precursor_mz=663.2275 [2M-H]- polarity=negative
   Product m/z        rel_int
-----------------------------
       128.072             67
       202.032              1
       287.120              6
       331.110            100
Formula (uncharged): C17H17FN2O4. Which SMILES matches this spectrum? O=C(O)C1CCCN(C(=O)Cc2coc(-c3ccc(F)cc3)n2)C1. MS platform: Bruker timsTOF Pro 2. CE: 40 eV. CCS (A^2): 242.5.
